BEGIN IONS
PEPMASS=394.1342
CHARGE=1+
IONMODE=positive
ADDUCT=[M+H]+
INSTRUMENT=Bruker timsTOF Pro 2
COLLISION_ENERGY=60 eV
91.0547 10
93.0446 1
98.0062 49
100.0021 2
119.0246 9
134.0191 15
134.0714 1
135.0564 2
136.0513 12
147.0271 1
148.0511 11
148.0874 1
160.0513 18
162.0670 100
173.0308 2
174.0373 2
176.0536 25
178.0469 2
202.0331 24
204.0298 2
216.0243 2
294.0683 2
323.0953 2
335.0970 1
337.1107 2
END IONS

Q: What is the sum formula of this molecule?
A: C20H19N5O2S
Q: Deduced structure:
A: O=C1CN(c2ccc(NC(=O)c3csc(Cc4ccccc4)n3)cn2)CCN1
